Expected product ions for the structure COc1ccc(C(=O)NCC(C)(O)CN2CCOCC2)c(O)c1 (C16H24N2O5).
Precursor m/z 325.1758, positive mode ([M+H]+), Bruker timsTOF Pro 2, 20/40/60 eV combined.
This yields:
mz;relative abundance
151.040;1.00
325.176;0.97
140.108;0.33
307.166;0.19
175.145;0.18
100.076;0.17
95.050;0.08
158.119;0.08
238.108;0.07
128.108;0.06
108.021;0.04
220.098;0.04
